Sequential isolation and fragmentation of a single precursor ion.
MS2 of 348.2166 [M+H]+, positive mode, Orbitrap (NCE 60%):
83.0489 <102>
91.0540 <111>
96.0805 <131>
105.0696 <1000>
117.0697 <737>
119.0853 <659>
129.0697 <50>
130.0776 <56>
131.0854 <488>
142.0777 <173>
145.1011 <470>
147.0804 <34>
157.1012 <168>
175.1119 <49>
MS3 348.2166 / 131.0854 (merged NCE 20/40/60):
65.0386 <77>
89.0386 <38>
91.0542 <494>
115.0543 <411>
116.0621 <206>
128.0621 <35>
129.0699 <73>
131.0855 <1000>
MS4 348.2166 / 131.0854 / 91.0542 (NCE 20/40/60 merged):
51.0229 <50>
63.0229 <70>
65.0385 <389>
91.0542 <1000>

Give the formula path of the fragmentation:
C20H30NO4+, minus C10H19NO4 gives C10H11+, minus C3H4 gives C7H7+
Formula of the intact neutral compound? C20H29NO4
Putative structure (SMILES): COCC1(O)CCN(C(=O)C2(c3ccc(C)cc3)CCOCC2)CC1
